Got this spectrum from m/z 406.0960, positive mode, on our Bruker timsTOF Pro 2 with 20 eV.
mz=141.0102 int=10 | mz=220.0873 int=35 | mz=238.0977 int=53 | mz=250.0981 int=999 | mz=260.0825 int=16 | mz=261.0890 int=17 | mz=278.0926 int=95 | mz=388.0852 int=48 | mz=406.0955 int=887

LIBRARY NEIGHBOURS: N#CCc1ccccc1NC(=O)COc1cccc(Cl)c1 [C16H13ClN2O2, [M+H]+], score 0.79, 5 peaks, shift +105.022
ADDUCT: [M+H]+
FORMULA: C22H16ClN3O3
FRAGMENTS: 388.0852 C22H15ClN3O2+, 278.0926 C16H12N3O2+, 250.0981 C15H12N3O+, 238.0977 C14H12N3O+, 220.0873 C14H10N3+
NEUTRAL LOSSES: H2O (water) to 388.0852
SMILES: c1cccc(NC(=O)COc2ccccc2Cl)c1-c1nc2ccccc2[nH]c1=O
